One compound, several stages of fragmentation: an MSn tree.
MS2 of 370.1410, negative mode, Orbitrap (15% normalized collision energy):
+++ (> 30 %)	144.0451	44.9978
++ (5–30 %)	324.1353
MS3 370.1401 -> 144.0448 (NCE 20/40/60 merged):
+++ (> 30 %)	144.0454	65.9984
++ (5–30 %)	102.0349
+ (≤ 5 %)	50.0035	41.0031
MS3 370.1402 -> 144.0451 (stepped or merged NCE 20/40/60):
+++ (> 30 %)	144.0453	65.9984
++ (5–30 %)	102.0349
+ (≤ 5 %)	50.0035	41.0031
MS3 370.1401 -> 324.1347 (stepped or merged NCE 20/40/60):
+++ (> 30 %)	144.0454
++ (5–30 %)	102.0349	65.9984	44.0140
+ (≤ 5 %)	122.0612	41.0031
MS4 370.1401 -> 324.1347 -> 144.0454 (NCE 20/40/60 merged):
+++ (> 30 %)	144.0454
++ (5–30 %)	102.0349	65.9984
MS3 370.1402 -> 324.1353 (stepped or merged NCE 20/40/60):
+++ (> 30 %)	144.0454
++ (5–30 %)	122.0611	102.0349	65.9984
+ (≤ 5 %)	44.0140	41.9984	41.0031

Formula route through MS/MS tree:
C19H20N3O5- -(C10H14N2O4)-> C9H6NO-
C19H20N3O5- -(C10H14N2O4)-> C9H6NO-
C19H20N3O5- -(CH2O2)-> C18H18N3O3- -(C9H12N2O2)-> C9H6NO-
ADDUCT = [M+HCOO]-
FORMULA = C18H19N3O3
SMILES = Cn1cccc1C(O)CCNC(=O)c1cc(-c2ccccc2)on1
